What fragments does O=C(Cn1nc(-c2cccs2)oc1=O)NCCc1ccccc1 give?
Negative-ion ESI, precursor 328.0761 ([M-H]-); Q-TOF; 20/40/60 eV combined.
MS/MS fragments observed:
picco 74.003: 3
picco 80.980: 3
picco 82.996: 7
picco 91.055: 2
picco 97.005: 3
picco 99.020: 3
picco 107.991: 17
picco 126.001: 28
picco 138.002: 5
picco 175.088: 30
picco 181.008: 2
picco 202.074: 11
picco 203.082: 5
picco 230.062: 3
picco 285.069: 16
picco 328.076: 100
